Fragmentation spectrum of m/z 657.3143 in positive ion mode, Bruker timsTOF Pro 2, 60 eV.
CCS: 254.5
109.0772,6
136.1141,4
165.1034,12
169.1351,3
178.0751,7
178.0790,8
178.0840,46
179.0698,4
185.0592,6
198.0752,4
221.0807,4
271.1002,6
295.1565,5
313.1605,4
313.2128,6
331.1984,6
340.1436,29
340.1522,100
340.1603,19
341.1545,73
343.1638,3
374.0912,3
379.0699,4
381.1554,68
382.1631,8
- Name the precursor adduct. [2M+Na]+
- Best-fit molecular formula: C18H23NO4
- Give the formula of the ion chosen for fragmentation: C36H46N2NaO8+
- Structure, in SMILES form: Cc1ccccc1C(CC(=O)O)NC(=O)C1CC12CCOCC2
